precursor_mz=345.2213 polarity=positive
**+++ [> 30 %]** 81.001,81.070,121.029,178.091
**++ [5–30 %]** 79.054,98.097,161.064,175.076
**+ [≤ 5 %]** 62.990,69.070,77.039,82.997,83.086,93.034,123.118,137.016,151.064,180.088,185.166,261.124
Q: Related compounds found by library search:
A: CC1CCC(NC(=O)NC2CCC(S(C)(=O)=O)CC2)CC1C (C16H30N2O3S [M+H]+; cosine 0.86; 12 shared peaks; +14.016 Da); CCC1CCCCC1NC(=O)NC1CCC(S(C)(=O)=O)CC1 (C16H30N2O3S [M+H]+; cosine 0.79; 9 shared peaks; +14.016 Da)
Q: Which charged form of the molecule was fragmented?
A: [M+H]+
Q: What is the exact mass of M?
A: 344.2134
Q: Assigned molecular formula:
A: C17H32N2O3S
Q: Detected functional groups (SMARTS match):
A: sulfone; urea
Q: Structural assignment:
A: C1CC(NC(=O)NCC2CCCCC2CC)CCC1S(C)(=O)=O
Q: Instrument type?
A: Bruker timsTOF Pro 2
Q: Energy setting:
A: 40 eV
Q: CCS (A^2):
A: 187.9
